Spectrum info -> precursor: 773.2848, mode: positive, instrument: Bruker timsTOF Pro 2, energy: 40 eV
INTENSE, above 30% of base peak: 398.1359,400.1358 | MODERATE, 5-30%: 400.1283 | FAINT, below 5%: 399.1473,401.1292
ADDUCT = [2M+Na]+
FORMULA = C18H22ClN5O2
